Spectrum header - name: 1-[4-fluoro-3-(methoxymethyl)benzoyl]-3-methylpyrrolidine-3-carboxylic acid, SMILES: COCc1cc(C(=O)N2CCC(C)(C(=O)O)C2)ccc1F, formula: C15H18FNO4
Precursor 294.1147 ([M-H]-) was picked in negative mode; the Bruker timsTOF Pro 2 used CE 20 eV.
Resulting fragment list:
	250.1252; 100 <C14H17FNO2->
	294.1151; 78 <C15H17FNO4->
	182.0628; 10 <C9H9FNO2->
	139.0569; 8 <C8H8FO->
	264.1049; 3 <C14H15FNO3->
CCS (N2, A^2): 169.1
